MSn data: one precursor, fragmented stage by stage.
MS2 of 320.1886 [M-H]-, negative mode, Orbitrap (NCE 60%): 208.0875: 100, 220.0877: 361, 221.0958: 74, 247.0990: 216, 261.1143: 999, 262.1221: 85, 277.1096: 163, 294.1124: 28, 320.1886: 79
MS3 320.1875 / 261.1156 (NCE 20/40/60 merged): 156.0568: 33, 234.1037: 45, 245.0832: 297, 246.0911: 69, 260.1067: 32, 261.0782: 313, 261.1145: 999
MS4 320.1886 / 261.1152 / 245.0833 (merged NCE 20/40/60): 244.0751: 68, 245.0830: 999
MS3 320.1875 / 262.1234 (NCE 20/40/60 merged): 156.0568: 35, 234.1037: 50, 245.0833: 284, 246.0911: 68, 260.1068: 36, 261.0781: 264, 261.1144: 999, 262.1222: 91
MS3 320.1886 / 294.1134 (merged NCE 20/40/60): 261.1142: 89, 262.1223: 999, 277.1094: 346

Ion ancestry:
C19H22N5-, minus C3H9N gives C16H13N4-, minus CH4 gives C15H9N4-
C19H22N5-, minus C3H8N gives C16H14N4-
Formula:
C19H23N5
Enter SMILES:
N#Cc1c(C(C)C)cc(NCCN(C)C)n2c1nc1ccccc12
